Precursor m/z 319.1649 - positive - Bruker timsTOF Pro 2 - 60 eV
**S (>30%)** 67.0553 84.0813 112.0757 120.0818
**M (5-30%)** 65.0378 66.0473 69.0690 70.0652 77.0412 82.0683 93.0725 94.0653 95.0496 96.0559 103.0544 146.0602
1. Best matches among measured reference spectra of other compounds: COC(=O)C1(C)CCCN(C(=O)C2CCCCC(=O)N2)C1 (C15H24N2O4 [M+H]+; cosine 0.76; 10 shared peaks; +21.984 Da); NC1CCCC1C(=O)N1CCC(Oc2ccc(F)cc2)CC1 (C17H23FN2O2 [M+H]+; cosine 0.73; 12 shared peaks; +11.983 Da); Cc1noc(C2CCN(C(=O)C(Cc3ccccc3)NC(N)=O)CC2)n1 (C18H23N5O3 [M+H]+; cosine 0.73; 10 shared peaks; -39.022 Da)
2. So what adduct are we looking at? [M+H]+
3. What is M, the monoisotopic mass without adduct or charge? 318.1580
4. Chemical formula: C17H22N2O4
5. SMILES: COC(=O)C(C)c1ccc(NC(=O)C2CCCCC(=O)N2)cc1
6. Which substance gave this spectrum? methyl 2-[4-(7-oxoazepane-2-amido)phenyl]propanoate
